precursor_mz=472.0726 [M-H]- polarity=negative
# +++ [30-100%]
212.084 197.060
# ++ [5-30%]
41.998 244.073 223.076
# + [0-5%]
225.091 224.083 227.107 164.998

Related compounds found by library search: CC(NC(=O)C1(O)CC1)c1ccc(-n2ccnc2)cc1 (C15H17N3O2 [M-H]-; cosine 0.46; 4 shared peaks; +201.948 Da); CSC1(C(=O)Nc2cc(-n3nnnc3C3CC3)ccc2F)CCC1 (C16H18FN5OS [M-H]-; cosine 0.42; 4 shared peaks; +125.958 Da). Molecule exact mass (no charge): 473.0797. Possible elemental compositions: C24H21Cl2NO5 (+0.4 ppm), C15H16F5N5O5S (+1.4 ppm), C17H18Cl2F5N5O (-2.1 ppm), C18H21FN3O7PS (-4.9 ppm); 198 CHNOPSFCl formulas within 5 ppm. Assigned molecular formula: C24H21Cl2NO5. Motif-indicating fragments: 41.998 = cyanate. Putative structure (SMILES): COc1cccc(OC)c1-c1ccc(CC(NC(=O)c2c(Cl)cccc2Cl)C(=O)O)cc1. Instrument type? Orbitrap ID-X. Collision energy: NCE 60.
